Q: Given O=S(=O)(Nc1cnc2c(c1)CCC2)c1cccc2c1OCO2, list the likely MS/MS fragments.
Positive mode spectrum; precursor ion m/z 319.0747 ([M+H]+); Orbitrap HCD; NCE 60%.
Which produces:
strong (>30%): 134.083 [C8H10N2+] 107.073 [C7H9N+]
medium (5-30%): 133.076 [C8H9N2+] 106.065 [C7H8N+]
